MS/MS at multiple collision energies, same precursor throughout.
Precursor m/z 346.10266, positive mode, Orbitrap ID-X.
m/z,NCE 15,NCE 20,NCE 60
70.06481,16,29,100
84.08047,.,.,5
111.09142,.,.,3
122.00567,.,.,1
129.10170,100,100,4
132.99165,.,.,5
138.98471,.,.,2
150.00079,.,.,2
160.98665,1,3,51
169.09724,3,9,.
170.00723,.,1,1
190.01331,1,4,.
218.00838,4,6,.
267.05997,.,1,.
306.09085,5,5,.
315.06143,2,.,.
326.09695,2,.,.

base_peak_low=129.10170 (C6H13N2O+); base_peak_high=70.06481 (C4H8N+)
{"adduct": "[M+H]+", "fragments": "160.98665 C6H3F2OS+, 129.10170 C6H13N2O+, 70.06481 C4H8N+", "formula": "C14H17F2N3O3S", "smiles": "CNC(=O)C1CCCN1C(=O)CNC(=O)c1ccsc1C(F)F"}
